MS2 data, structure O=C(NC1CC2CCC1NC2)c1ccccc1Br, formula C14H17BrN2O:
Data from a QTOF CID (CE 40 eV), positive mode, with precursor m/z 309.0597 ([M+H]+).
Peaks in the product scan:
- 68.050 : 2 C4H6N+
- 77.039 : 25 C6H5+
- 81.070 : 5 C6H9+
- 91.055 : 33 C7H7+
- 93.070 : 57 C7H9+
- 110.097 : 100 C7H12N+
- 154.950 : 14 C6H4Br+
- 182.944 : 71 C7H4BrO+
- 199.971 : 15 C7H7BrNO+
Collision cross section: 168.8
